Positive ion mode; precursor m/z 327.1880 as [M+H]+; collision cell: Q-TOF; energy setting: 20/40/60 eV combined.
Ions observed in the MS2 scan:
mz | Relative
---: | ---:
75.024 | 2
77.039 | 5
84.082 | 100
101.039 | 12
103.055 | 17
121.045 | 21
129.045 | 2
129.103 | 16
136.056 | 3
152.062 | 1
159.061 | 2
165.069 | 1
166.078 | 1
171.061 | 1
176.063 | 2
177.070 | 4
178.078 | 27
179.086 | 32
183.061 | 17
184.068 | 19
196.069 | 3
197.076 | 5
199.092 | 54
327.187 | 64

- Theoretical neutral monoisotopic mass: 326.1794
- What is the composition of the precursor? C20H24FN2O+
- For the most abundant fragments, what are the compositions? 199.092 C14H12F+, 179.086 C14H11+, 84.082 C5H10N+
- What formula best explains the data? C20H23FN2O
- Top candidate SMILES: CN(CC(=O)NC(Cc1ccccc1)c1ccccc1F)C1CC1
